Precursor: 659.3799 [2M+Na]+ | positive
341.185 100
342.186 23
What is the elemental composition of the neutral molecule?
C18H26N2O3
Instrument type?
Bruker timsTOF Pro 2
Energy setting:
40 eV
CCS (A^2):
257.9
